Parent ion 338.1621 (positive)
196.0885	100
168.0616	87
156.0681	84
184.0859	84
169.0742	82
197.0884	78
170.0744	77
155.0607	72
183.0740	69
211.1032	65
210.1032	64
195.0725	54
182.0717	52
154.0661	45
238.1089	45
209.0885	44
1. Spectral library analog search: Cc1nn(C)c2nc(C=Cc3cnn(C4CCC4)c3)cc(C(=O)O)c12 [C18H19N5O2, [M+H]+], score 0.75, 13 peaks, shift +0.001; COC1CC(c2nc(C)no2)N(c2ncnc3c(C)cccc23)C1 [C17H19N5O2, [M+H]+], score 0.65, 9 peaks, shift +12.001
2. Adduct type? [M+H]+
3. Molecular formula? C18H19N5O2
4. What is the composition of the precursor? C18H20N5O2+
5. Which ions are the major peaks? 238.1089 C13H12N5+, 184.0859 C11H10N3+, 182.0717 C11H8N3+, 156.0681 C10H8N2+, 155.0607 C10H7N2+
6. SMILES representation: Cc1nn(C)c2nc(C=Cc3ccnn3CC3CC3)cc(C(=O)O)c12
7. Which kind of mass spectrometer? Bruker timsTOF Pro 2
8. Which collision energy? 60 eV
9. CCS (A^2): 190.6
